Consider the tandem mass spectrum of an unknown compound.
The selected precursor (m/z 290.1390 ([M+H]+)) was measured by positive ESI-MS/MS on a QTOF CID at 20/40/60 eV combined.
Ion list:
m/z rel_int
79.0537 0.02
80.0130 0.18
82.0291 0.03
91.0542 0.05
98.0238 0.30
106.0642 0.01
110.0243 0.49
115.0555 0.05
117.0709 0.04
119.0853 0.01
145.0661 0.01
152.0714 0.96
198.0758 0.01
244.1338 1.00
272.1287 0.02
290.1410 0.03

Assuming [M+H]+, subtracting the adduct gives 290.1390 - 1.0073 = 289.1317 Da for the neutral.
Accurate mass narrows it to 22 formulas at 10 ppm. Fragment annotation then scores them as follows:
C16H19NO4 +1.1 ppm, 100%
C9H19N7O2S -1.3 ppm, 98%
C9H16FN7O3 +6.4 ppm, 99%
C14H16FN5O -7.5 ppm, 99%
With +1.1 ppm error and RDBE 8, C16H19NO4 fits the fragments better than the alternatives.
Going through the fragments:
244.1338 C15H18NO2+, loss of formic acid (or H2O + CO) (CH2O2)
152.0714 C8H10NO2+, loss of C8H10O2
117.0709 C9H9+, loss of C7H11NO4
115.0555 C9H7+, loss of C7H13NO4
110.0243 C5H4NO2+, loss of C11H16O2
98.0238 C4H4NO2+, loss of C12H16O2
91.0542 C7H7+, loss of C9H13NO4
80.0130 C4H2NO+, loss of C12H18O3
Parts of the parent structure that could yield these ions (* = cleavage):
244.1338 *C(C(C)C)N1C(=O)C2C3C=CC(C4CC34)C2C1=O
117.0709 *C1C(*)C2C=CC1C1CC21
115.0555 *C1C(*)C2C=CC1C1CC21
91.0542 *C1C=CC(*)C2CC12
Final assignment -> 2-{3,5-dioxo-4-azatetracyclo[5.3.2.0^{2,6}.0^{8,10}]dodec-11-en-4-yl}-3-methylbutanoic acid, C16H19NO4, CC(C)C(C(=O)O)N1C(=O)C2C3C=CC(C4CC34)C2C1=O
